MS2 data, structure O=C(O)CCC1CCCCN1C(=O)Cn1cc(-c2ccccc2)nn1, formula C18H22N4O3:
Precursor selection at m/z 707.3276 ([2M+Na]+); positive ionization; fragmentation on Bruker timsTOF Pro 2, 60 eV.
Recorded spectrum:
106.063:11[C5H9NNa+] 162.090:15[C8H13NNaO+] 178.084:82[C8H13NNaO2+] 365.158:100[C18H22N4NaO3+]
